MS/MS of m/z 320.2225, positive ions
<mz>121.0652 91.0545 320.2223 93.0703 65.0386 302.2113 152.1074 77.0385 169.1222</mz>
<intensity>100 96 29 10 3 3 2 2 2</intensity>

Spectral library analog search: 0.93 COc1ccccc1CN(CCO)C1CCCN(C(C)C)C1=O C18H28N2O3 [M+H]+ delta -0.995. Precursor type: [M+H]+. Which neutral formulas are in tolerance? C19H29NO3 (+1.5 ppm), C17H31F2NS (+2.2 ppm), C17H26FN5 (-6.3 ppm), C17H28F3NO (+9.2 ppm), C14H27F2N5O (-9.8 ppm); 12 CHNOPSFCl formulas within 10 ppm. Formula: C19H29NO3. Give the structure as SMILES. C(=O)(CC1CCOC(C(C)C)C1)N(C)Cc1ccccc1OC. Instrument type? Bruker timsTOF Pro 2. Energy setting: stepped 20/40/60 eV. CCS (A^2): 177.8.
